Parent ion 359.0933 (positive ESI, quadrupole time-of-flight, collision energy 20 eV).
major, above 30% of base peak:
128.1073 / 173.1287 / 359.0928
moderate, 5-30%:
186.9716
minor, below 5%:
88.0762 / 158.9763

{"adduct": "[M+H]+", "formula": "C16H20Cl2N2O3", "smiles": "C1COCCN1C(C)(C)C(=O)NC1COc2c1ccc(Cl)c2Cl"}
